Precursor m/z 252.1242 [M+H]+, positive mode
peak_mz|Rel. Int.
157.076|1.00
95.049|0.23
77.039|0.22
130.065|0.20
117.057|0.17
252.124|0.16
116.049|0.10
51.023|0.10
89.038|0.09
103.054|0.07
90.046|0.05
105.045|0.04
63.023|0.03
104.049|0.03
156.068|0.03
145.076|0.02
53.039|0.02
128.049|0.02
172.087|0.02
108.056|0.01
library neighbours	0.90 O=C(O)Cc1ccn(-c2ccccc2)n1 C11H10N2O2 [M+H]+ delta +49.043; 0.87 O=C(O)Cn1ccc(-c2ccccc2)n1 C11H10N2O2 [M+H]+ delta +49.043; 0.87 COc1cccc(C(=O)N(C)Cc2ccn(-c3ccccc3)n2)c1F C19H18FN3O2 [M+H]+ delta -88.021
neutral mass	251.1171
formula	C14H13N5
diagnostic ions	77.039 = phenyl
groups	benzene ring, pyrazole
smiles	c1ccc(-n2ccc(CNc3cnccn3)n2)cc1
name	N-[(1-phenyl-1H-pyrazol-3-yl)methyl]pyrazin-2-amine
instrument	Orbitrap ID-X, MSn scans merged into one pseudo-MS2
collision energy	stepped or merged NCE 20/30/40/60
